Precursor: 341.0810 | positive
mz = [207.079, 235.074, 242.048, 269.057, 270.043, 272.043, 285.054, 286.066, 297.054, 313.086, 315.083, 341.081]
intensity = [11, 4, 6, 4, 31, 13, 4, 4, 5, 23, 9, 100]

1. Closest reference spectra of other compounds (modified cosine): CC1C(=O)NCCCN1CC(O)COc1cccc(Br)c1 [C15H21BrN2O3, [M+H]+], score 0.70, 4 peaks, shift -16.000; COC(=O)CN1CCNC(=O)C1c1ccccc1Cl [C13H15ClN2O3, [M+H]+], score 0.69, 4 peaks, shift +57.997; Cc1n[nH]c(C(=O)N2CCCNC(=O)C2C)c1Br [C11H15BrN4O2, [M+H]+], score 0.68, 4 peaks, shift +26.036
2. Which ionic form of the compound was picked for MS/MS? [M+H]+
3. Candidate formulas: C10H19ClF2O8 (+0.2 ppm), C17H13ClN4O2 (+3.0 ppm), C22H13ClN2 (-8.8 ppm); 114 CHNOPSFCl formulas within 10 ppm
4. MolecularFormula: C17H13ClN4O2
5. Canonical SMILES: CC1Oc2ccc(Nc3ncnc4cc(Cl)ccc34)cc2NC1=O
6. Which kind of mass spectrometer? Bruker timsTOF Pro 2
7. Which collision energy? stepped 20/40/60 eV
8. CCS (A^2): 184.7
